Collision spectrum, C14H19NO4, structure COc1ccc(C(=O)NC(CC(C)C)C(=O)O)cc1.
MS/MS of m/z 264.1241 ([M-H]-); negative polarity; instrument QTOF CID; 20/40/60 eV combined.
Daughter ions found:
92.028 [20]
107.051 [25]
148.041 [8]
162.056 [15]
205.110 [6]
220.135 [100]
264.124 [93]
